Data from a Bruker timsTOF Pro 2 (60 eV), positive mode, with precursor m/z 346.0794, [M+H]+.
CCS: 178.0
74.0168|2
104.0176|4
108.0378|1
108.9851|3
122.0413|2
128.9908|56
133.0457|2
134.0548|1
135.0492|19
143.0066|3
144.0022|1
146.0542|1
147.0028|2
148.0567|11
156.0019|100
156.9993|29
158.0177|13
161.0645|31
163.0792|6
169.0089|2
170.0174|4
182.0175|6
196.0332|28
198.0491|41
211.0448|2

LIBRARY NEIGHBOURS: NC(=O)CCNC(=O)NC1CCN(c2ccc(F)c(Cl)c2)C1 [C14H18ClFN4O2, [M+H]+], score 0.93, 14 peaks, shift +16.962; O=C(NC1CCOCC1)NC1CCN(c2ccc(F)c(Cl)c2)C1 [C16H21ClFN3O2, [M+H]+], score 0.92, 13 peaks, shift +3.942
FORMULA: C14H17ClFN3O2S
GROUPS: amide; aniline nitrogen; thioether; benzene ring; pyrrolidine; aryl fluoride; aryl chloride
SMILES: NC(=O)CSCC(=O)NC1CCN(c2ccc(F)c(Cl)c2)C1
